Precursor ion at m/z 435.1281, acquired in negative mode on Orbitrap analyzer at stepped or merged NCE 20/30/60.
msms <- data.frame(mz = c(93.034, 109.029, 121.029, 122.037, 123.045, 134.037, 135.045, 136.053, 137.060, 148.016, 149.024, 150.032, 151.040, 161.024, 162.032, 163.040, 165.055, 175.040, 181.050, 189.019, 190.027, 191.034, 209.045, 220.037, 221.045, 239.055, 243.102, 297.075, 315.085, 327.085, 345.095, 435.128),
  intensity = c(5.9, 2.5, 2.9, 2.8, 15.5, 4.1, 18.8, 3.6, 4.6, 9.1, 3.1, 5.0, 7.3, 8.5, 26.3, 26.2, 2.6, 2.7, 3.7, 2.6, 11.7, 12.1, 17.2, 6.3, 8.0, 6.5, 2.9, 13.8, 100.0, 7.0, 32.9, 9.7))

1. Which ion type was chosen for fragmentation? [M-H]-
2. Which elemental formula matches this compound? C21H24O10
3. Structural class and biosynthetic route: Shikimates and Phenylpropanoids; Flavonoids
4. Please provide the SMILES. O=C(c1ccc(O)c(C2OC(CO)C(O)C(O)C2O)c1O)C(O)Cc1ccc(O)cc1
5. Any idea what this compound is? Coatlin A
